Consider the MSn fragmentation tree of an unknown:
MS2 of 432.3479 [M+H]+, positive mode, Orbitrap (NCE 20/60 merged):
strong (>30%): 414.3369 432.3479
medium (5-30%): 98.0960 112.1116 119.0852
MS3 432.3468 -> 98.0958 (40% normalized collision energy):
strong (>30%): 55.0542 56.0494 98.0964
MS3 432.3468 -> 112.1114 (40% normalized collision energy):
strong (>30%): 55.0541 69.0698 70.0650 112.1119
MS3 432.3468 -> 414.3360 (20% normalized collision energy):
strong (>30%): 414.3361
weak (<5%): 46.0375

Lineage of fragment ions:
C27H46NO3+ -(C21H34O3)-> C6H12N+
C27H46NO3+ -(C20H32O3)-> C7H14N+
C27H46NO3+ -(H2O)-> C27H44NO2+
formula: C27H45NO3
class: Lipids and lipid-like molecules > Steroids and steroid derivatives > Steroidal alkaloids
smiles: CC1CCC2N(C1)CC1C3CC4C(CC(O)C5CC(O)CCC54C)C3CCC1C2(C)O
name: Peimine
